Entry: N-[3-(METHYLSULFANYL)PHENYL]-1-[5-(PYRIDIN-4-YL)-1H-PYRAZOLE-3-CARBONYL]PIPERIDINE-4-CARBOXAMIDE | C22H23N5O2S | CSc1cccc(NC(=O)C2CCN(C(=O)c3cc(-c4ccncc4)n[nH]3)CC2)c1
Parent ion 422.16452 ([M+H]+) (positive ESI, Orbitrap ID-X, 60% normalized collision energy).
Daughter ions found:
mid (5-30%) at m/z 112.07531 [C6H10NO+]	89.03818	84.08040 [C5H10N+].
high (30-100%) at m/z 190.06082	172.05029 [C9H6N3O+]	144.04399 [C9H6NO+]	116.04908 [C8H6N+].
